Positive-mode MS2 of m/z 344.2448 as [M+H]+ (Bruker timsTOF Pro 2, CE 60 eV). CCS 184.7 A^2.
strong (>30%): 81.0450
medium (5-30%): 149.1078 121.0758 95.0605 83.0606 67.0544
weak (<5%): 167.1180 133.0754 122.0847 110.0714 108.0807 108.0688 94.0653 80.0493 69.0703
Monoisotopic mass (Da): 343.2372
Elemental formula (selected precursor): C19H30N5O+
Which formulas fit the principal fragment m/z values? 149.1078 C9H13N2+; 95.0605 C5H7N2+; 83.0606 C4H7N2+; 81.0450 C4H5N2+; 67.0544 C5H7+
What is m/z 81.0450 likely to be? C4H5N2+
The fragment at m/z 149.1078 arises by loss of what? C10H17N3O
MolecularFormula: C19H29N5O
How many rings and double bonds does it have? 8
Substructures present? secondary amine; pyrazole
Structure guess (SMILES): Cn1cc(C2OCCCC2CNCc2ccnn2C2CCCC2)cn1
Can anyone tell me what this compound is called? [(1-cyclopentyl-1H-pyrazol-5-yl)methyl]({[(2R,3S)-2-(1-methyl-1H-pyrazol-4-yl)oxan-3-yl]methyl})amine
